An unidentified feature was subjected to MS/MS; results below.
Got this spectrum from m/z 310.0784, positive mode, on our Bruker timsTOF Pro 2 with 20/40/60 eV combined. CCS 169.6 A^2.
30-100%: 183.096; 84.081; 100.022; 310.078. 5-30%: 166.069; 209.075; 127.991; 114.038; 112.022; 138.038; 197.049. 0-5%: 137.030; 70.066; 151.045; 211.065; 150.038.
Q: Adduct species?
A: [M+H]+
Q: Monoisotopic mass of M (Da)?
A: 309.0703
Q: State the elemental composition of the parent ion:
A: C14H17ClN3OS+
Q: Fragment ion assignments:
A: 209.075 C10H13N2OS+; 183.096 C9H15N2S+; 166.069 C9H12NS+; 100.022 C4H6NS+; 84.081 C5H10N+
Q: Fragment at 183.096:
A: C9H15N2S+
Q: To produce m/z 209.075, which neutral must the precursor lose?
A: C4H4ClN
Q: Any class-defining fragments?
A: 84.081 = tetrahydropyridinium (piperidine type)
Q: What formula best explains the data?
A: C14H16ClN3OS
Q: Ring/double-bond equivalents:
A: 8
Q: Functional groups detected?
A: amide; piperidine; thiazole; aryl chloride
Q: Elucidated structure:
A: Cc1csc(C2CCCCN2C(=O)c2cc(Cl)c[nH]2)n1
Q: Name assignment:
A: 1-(4-chloro-1H-pyrrole-2-carbonyl)-2-(4-methyl-1,3-thiazol-2-yl)piperidine
